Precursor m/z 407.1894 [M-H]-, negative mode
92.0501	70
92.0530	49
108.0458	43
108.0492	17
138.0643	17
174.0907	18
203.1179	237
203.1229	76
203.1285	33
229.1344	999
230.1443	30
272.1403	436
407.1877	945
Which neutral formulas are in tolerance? C23H25FN4O2 (+1.3 ppm), C19H30F2O7 (+1.8 ppm), C15H29F5N4OS (-3.8 ppm), C14H31ClF2N4O5 (+3.9 ppm), C20H26F6N2 (-8.2 ppm); 106 CHNOPSFCl formulas within 10 ppm
Best-fit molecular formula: C23H25FN4O2
What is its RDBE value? 13
SMILES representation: Cc1ccc(-c2noc(C(C)N3CCCC(C(=O)Nc4ccccc4)C3)n2)cc1F
Instrument: Bruker timsTOF Pro 2
Energy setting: 20 eV
Collision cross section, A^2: 210.7
